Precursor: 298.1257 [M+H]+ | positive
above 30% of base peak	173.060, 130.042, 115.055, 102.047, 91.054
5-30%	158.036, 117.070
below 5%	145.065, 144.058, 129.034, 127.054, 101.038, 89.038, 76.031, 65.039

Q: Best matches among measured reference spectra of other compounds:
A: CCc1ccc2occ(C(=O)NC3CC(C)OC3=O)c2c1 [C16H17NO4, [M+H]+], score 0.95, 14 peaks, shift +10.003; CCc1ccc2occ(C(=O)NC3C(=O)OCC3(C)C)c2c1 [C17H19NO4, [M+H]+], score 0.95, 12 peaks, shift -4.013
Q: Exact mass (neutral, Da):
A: 297.1176
Q: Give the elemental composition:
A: C15H17F2NO3
Q: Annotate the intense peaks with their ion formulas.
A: 158.036 C10H6O2+, 130.042 C9H6O+, 129.034 C9H5O+, 117.070 C9H9+, 115.055 C9H7+, 102.047 C8H6+, 91.054 C7H7+
Q: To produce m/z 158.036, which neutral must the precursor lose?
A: C5H12F2NO
Q: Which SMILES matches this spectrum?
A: CCc1ccc2occ(C(=O)NC(CCO)C(F)F)c2c1
Q: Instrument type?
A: Bruker timsTOF Pro 2
Q: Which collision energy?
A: 60 eV
Q: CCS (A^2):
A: 164.5
